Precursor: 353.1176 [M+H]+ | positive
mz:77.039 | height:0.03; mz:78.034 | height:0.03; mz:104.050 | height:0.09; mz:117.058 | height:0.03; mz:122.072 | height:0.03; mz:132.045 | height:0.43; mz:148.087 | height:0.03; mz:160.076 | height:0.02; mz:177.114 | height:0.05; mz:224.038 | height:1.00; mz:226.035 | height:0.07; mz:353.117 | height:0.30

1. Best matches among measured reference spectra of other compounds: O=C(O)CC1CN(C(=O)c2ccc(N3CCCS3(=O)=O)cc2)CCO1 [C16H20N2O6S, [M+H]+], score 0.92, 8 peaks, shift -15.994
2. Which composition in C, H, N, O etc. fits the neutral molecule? C16H20N2O5S
3. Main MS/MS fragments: 224.038 C10H10NO3S+; 132.045 C8H6NO+; 104.050 C7H6N+
4. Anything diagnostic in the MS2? 77.039 = phenyl
5. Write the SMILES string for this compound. CC1(C(=O)O)CCN(C(=O)c2ccc(N3CCCS3(=O)=O)cc2)C1
6. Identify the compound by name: 1-[4-(1,1-dioxo-1lambda6,2-thiazolidin-2-yl)benzoyl]-3-methylpyrrolidine-3-carboxylic acid
7. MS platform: Bruker timsTOF Pro 2
8. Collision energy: 20/40/60 eV combined
9. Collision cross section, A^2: 186.3
